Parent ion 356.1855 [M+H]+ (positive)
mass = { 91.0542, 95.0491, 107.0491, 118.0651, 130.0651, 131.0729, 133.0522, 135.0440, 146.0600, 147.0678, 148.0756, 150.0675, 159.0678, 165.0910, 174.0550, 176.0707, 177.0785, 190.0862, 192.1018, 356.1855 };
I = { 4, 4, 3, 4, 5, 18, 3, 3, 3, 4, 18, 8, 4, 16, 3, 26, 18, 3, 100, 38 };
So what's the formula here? C21H25NO4
Does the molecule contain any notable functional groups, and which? methoxy, tertiary amine, benzene ring
Assigned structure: COc1cc2c(cc1OC)C1Cc3ccc(OC)c(OC)c3CN1CC2
Known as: Rotundine
MS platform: Orbitrap ID-X, MSn scans merged into one pseudo-MS2
Energy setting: stepped or merged NCE 20/40/45/60
